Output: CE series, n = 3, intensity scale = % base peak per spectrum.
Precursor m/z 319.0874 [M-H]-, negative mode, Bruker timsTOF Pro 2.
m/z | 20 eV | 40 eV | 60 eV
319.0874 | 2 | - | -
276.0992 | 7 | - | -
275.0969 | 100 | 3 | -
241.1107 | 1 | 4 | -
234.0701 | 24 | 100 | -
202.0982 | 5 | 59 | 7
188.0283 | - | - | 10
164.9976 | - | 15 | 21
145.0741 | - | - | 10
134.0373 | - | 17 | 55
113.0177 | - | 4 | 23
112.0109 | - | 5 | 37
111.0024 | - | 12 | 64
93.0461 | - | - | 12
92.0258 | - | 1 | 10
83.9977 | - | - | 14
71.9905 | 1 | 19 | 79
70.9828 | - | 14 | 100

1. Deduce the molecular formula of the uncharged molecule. C14H16N4O3S
2. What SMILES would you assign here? O=C(O)c1csc(CNC(=O)c2ccnn2C2CCCC2)n1
